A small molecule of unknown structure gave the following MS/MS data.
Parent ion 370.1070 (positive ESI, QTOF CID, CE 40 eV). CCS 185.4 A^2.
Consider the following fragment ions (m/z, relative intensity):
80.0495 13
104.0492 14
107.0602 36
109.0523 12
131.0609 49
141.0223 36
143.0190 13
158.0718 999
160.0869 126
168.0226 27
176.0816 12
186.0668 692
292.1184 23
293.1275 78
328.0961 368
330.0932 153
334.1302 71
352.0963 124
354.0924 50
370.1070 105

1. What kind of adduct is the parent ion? [M+H]+
2. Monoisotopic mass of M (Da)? 369.0993
3. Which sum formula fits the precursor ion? C18H17ClN5O2+
4. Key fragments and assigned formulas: 352.0963 C18H15ClN5O+; 334.1302 C18H16N5O2+; 328.0961 C16H15ClN5O+; 186.0668 C10H8N3O+; 160.0869 C9H10N3+; 158.0718 C9H8N3+; 131.0609 C8H7N2+; 107.0602 C6H7N2+
5. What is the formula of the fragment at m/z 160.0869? C9H10N3+
6. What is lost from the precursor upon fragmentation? H2O (water) to 352.0963; ClH (hydrogen chloride) to 334.1302; C2H2O (ketene) to 328.0961
7. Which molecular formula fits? C18H16ClN5O2
8. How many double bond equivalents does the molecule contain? 13
9. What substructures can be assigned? amide; benzene ring; pyridine; pyrazole; aryl chloride
10. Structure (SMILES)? O=C(Nc1ccc(NC(C)=O)c(Cl)c1)c1cncc(-c2cnn(C)c2)c1
